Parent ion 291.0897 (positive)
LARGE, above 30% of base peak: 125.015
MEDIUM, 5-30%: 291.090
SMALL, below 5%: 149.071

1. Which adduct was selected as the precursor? [M+H]+
2. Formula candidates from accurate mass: C15H15ClN2O2 (+0.8 ppm), C8H15ClN8S (-1.6 ppm), C12H19Cl2F3 (+2.9 ppm); 24 CHNOPSFCl formulas within 5 ppm
3. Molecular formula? C15H15ClN2O2
4. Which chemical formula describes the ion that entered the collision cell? C15H16ClN2O2+
5. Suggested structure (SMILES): Cc1nn(Cc2ccccc2Cl)c(C)c1C=CC(=O)O
6. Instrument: Orbitrap ID-X
7. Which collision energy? NCE 30%
